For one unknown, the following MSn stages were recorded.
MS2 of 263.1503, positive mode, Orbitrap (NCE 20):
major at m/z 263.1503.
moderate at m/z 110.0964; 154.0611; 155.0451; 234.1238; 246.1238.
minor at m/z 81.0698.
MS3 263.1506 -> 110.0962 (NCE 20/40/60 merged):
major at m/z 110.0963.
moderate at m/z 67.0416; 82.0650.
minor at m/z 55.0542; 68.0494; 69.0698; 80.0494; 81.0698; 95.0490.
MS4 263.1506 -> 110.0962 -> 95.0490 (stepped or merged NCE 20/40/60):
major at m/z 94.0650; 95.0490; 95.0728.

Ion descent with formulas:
C13H19N4O2+ -(C6H7N3O2)-> C7H12N+
Ionized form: [M+H]+
Based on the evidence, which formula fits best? C13H18N4O2
Proposed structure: Cn1cc(C(=O)NC2CCNC23CCC3)ncc1=O
